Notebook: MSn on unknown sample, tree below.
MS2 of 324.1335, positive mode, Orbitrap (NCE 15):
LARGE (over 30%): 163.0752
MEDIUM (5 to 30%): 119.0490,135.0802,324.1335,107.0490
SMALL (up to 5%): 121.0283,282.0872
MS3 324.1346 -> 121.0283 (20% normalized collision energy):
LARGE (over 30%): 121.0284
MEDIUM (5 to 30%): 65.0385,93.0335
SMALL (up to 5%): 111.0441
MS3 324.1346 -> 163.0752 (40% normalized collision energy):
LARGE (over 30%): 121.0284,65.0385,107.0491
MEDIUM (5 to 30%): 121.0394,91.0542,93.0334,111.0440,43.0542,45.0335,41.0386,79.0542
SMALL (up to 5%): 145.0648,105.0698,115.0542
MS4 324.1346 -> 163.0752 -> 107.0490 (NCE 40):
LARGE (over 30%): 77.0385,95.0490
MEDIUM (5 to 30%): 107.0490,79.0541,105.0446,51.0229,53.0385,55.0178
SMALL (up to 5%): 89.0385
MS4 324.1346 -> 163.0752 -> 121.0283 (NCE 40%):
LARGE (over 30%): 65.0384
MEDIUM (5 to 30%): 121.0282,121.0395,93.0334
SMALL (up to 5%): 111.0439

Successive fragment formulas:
C18H18N3O3+ -(C11H13N3O)-> C7H5O2+
C18H18N3O3+ -(C8H7N3O)-> C10H11O2+ -(C3H4O)-> C7H7O+
C18H18N3O3+ -(C8H7N3O)-> C10H11O2+ -(C3H6)-> C7H5O2+
Question: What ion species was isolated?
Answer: [M+H]+
Question: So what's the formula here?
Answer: C18H17N3O3
Question: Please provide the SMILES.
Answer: CCCOc1ccccc1C(=O)Nc1nonc1-c1ccccc1
